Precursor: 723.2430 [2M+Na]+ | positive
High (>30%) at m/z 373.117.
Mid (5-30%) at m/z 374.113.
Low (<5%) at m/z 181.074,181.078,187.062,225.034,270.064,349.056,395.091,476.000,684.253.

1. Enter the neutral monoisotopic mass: 350.1267
2. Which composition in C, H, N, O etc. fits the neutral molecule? C20H18N2O4
3. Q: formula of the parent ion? C40H36N4NaO8+
4. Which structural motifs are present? carboxylic acid; amide; benzene ring; indole
5. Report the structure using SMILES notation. C1(C(=O)NC(Cc2c[nH]c3ccccc23)C(=O)O)COc2ccccc21
6. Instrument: Bruker timsTOF Pro 2
7. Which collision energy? stepped 20/40/60 eV
8. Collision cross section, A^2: 251.7
